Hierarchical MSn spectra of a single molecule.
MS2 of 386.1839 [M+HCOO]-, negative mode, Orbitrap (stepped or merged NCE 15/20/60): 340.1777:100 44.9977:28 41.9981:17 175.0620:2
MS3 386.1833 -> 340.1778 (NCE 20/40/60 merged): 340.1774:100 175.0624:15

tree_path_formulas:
C19H24N5O4- -(CH2O2)-> C18H22N5O2-
Molecular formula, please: C18H23N5O2
Inferred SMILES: Cn1nnc2cc(C(=O)NC3CC(=O)N(C4CCCCC4)C3)ccc21
